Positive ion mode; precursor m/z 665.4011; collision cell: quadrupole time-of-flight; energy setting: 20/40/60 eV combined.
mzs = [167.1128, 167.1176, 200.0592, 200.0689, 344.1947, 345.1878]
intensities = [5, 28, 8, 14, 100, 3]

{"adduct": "[2M+Na]+", "neutral_mass": "321.2052", "formula": "C17H27N3O3", "rdbe": "6", "groups": "methoxy; tertiary amine; urea; benzene ring; morpholine", "smiles": "COC(CNC(=O)N(C)CCN1CCOCC1)c1ccccc1"}
